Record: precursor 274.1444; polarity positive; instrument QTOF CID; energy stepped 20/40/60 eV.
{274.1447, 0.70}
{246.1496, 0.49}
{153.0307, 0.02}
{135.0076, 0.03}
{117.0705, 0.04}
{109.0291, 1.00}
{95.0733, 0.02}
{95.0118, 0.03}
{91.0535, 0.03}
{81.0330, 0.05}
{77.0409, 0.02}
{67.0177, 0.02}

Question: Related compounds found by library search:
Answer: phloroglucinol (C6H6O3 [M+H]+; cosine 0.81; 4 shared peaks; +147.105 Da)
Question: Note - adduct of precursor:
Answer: [M+H-H2O]+
Question: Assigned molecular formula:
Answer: C16H21NO4
Question: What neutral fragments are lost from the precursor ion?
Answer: CO (carbon monoxide) to 246.1496
Question: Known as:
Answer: 2-(3-{2-azaspiro[4.5]decane-2-carbonyl}furan-2-yl)acetic acid
Question: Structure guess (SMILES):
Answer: O=C(O)Cc1occc1C(=O)N1CCC2(CCCCC2)C1
